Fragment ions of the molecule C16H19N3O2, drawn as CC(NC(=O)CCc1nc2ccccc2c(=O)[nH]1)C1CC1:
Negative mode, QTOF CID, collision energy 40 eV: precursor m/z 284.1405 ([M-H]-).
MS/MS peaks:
• m=158.049 i=8 C9H6N2O-
• m=171.056 i=100 C10H7N2O-
• m=173.072 i=13 C10H9N2O-
• m=199.052 i=14 C11H7N2O2-
CCS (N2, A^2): 168.2
